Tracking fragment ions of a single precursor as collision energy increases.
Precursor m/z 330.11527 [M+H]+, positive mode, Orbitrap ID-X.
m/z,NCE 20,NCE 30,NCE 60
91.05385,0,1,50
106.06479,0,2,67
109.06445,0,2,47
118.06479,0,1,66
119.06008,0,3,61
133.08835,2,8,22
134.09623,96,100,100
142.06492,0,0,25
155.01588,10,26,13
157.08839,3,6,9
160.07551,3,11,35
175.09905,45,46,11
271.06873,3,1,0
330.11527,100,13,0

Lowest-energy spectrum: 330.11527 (C18H20NO3S+) on top. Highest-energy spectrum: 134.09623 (C9H12N+) on top.
{"fragments": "175.09905 C11H13NO+, 160.07551 C10H10NO+, 155.01588 C7H7O2S+, 142.06492 C10H8N+, 134.09623 C9H12N+, 133.08835 C9H11N+, 118.06479 C8H8N+, 106.06479 C7H8N+", "formula": "C18H19NO3S", "smiles": "Cc1ccc(S(=O)(=O)CC(=O)N2c3ccccc3CC2C)cc1"}
